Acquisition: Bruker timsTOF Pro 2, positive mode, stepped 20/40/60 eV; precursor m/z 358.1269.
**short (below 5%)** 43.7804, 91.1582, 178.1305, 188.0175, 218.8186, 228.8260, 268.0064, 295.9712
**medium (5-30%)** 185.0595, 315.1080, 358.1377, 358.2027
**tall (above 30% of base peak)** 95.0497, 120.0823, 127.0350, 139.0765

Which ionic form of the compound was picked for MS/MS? [M+H-H2O]+
Anyone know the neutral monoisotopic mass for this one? 375.1294
Formula: C17H20F3NO5
Formula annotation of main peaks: 315.1080 C15H16F3NO3+, 127.0350 C7H5F2+, 95.0497 C6H7O+
Resolved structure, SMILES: O=C(COc1ccccc1C(F)(F)F)NCC(C(=O)O)C1CCOCC1
Give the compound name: 2-(oxan-4-yl)-3-{2-[2-(trifluoromethyl)phenoxy]acetamido}propanoic acid
